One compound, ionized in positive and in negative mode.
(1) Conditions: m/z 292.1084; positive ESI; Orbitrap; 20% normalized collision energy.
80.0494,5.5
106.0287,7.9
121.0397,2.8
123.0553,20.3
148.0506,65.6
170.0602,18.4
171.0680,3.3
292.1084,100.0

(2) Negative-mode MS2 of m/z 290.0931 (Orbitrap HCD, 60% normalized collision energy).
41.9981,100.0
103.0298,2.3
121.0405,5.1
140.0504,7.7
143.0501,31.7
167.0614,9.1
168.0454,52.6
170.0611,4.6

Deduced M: 291.1011 from 292.1084 as [M+H]+; 291.1004 from 290.0931 as [M-H]-.
{"formula": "C17H13N3O2", "fragments": "from the [M-H]- precursor, 168.0454 C11H6NO-; 167.0614 C11H7N2-; 143.0501 C10H7O-; 140.0504 C10H6N-; 41.9981 CNO-", "class": "Naphthalenes / Naphthols and derivatives", "smiles": "O=C(NN=Cc1c(O)ccc2ccccc12)c1ccncc1"}
